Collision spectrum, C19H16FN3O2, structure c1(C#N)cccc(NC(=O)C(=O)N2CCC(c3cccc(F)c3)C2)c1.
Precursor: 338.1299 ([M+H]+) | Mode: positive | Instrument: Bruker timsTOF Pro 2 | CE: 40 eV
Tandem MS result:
-----
109.045,623 C7H6F+
129.071,118
133.045,29 C9H6F+
134.053,60 C9H7F+
147.061,85 C10H8F+
149.077,999 C10H10F+
164.088,30 C10H11FN+
-----
